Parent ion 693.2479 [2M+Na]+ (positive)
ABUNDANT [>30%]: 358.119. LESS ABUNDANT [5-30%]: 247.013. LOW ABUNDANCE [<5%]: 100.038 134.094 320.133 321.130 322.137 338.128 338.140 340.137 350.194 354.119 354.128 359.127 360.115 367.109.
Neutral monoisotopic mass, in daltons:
335.1288
Which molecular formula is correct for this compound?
C18H22ClNO3
Give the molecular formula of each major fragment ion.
134.094 C7H13NNa+
Rings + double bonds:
8
What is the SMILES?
C1CC2CCN(C(=O)CC(C)(C(=O)O)c3ccc(Cl)cc3)C2C1
Instrument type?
Bruker timsTOF Pro 2
Collision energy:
40 eV
CCS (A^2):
256.1
